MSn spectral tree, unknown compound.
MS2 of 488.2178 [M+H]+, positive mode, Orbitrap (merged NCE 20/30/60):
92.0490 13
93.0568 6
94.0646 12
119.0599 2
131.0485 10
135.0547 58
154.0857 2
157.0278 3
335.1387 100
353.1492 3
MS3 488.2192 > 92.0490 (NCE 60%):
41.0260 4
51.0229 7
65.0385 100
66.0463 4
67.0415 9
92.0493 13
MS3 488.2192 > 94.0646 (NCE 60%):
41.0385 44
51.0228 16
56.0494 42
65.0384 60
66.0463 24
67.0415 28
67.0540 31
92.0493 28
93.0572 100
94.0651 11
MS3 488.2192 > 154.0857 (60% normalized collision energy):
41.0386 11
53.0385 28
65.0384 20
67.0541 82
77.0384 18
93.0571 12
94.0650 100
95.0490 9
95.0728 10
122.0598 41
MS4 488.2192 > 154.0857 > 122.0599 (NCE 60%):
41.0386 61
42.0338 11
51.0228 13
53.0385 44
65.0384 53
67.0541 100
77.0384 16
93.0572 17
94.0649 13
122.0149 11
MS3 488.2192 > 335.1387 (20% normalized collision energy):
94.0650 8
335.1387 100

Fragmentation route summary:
C28H30N3O5+ -(C22H24N2O5)-> C6H6N+
C28H30N3O5+ -(C22H22N2O5)-> C6H8N+
C28H30N3O5+ -(C20H18N2O3)-> C8H12NO2+ -(CH4O)-> C7H8NO+
C28H30N3O5+ -(C8H11NO2)-> C20H19N2O3+
1. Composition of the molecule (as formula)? C28H29N3O5
2. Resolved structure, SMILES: COC(=O)c1[nH]c(C)c(C(O)=C2C(=O)C(=O)N(Cc3cccnc3)C2c2ccc(C(C)C)cc2)c1C
